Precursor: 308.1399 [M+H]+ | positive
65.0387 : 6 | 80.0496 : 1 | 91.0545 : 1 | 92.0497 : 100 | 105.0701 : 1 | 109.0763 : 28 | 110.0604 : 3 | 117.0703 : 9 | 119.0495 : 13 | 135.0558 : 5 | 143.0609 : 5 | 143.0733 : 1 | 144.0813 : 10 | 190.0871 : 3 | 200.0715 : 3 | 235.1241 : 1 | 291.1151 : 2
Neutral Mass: 307.1321
Formula: C18H17N3O2
Smiles: Cc1ccc(-c2cc(CC(=O)NCc3cccnc3)no2)cc1
Instrument: Orbitrap ID-X
Collision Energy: NCE 45%
